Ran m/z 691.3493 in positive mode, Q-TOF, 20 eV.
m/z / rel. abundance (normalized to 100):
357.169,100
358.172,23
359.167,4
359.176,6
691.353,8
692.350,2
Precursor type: [2M+Na]+. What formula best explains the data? C20H22N4O. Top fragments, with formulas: 357.169 C20H22N4NaO+.
